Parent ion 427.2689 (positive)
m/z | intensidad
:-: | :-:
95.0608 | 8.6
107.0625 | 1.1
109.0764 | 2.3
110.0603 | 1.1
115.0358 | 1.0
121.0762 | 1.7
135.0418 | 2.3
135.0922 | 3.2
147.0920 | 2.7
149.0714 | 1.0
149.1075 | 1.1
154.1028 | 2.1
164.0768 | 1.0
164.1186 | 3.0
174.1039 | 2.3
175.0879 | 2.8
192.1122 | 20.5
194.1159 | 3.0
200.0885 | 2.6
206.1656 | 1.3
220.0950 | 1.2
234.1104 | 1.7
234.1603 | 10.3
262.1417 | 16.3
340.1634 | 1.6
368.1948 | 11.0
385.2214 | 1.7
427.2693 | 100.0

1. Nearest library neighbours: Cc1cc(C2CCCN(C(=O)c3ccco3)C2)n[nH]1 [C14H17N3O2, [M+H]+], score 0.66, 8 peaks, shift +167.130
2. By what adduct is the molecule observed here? [M+H]+
3. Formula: C22H33F3N4O
4. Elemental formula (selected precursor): C22H34F3N4O+
5. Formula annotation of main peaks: 368.1948 C19H25F3N3O+, 262.1417 C13H19F3NO+, 234.1603 C13H20N3O+, 192.1122 C10H14N3O+, 95.0608 C5H7N2+
6. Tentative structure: CC(C)N1CCC(C(=O)N2CCC(C(F)(F)F)C3(CCC3)C2)C(c2cnn(C)c2)C1
7. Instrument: Bruker timsTOF Pro 2
8. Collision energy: 20/40/60 eV combined
9. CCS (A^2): 200.6
